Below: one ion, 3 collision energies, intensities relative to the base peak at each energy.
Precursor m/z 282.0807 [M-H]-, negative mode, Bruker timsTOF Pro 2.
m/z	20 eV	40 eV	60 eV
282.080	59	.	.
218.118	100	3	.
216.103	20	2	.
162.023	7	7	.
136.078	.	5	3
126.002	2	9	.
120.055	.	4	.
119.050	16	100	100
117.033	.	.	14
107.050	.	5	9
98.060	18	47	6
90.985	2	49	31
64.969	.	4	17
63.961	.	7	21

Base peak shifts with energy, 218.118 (C13H16NO2-) first, then 119.050 (C8H7O-) at the top of the ramp.
Formula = C13H17NO4S
Smiles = O=C(NCCc1ccccc1O)C1CCS(=O)(=O)C1
